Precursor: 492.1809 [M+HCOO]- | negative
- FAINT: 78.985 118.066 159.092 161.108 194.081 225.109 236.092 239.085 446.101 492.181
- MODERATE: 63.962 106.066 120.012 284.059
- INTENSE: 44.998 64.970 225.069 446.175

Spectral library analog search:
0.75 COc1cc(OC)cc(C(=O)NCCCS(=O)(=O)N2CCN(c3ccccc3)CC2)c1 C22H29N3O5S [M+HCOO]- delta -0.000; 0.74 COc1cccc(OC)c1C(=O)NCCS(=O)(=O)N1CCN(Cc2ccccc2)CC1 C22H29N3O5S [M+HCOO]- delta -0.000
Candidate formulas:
C22H29N3O5S (-0.2 ppm), C18H33F3NO4PS (+1.6 ppm), C15H32ClF2N7S2 (+2.2 ppm); 83 CHNOPSFCl formulas within 5 ppm
Top-ranked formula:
C22H29N3O5S
Composition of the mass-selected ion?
C23H30N3O7S-
Write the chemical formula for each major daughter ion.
446.175 C22H28N3O5S-; 284.059 C12H14NO5S-; 225.069 C10H13N2O2S-; 120.012 C3H6NO2S-; 106.066 C7H8N-; 64.970 HO2S-; 63.962 O2S-
Neutral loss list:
CH2O2 (formic acid from the adduct) to 446.175
double_bond_equivalents:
10
Substructures:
amide; methoxy; aniline nitrogen; sulfonamide; benzene ring; piperazine
Structure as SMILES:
COc1ccc(CC(=O)NCCS(=O)(=O)N2CCN(c3ccccc3)CC2)cc1OC
MS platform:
Orbitrap ID-X
Energy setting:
stepped or merged NCE 15/20/60
